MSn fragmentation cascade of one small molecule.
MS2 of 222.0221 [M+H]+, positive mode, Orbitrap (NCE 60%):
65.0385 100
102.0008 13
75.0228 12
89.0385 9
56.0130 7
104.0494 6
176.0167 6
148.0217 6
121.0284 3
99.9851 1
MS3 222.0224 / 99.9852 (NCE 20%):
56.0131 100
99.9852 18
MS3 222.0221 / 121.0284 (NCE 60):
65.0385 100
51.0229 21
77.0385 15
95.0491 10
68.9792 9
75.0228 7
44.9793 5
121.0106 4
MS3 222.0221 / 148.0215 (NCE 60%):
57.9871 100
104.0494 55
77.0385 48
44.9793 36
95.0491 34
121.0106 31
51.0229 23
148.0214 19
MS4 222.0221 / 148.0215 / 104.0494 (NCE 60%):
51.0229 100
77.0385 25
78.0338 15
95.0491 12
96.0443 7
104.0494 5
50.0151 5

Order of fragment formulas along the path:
C10H8NO3S+, minus C7H6O2 gives C3H2NOS+
C10H8NO3S+, minus C3H3NOS gives C7H5O2+
C10H8NO3S+, minus C2H2O3 gives C8H6NS+, minus CS gives C7H6N+
- Provide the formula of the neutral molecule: C10H7NO3S
- Enter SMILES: O=C(O)c1cccc(Oc2nccs2)c1
